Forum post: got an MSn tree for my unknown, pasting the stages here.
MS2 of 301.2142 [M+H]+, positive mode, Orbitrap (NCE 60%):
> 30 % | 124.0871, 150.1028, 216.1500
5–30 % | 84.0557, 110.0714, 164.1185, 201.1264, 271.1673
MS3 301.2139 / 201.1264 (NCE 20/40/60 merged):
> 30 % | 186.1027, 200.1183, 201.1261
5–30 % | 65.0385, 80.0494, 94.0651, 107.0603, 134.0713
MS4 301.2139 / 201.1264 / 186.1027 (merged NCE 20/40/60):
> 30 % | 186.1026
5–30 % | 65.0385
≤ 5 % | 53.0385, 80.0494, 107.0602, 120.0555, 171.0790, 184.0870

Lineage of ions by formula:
C16H25N6+, minus C4H10N3 gives C12H15N3+, minus CH3 gives C11H12N3+
{"formula": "C16H24N6", "smiles": "Cn1cnnc1C1CCN(c2nccc(C(C)(C)C)n2)CC1"}
